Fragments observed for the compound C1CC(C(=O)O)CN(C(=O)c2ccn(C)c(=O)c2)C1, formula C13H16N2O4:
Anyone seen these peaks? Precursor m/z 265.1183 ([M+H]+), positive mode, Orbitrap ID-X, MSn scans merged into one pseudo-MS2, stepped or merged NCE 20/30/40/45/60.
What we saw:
| m/z | rel. int. | ion |
|---|---|---|
| 265.1181 | 999 | C13H17N2O4+ |
| 247.1075 | 351 | C13H15N2O3+ |
| 219.1127 | 202 | C12H15N2O2+ |
| 136.0391 | 841 | C7H6NO2+ |
| 126.0548 | 169 | C6H8NO2+ |
| 110.0598 | 118 | C6H8NO+ |
| 108.0442 | 95 | C6H6NO+ |
| 96.0442 | 106 | C5H6NO+ |
| 84.0443 | 42 | C4H6NO+ |
| 80.0493 | 603 | C5H6N+ |
| 67.0176 | 105 | C4H3O+ |
| 42.0338 | 105 | C2H4N+ |
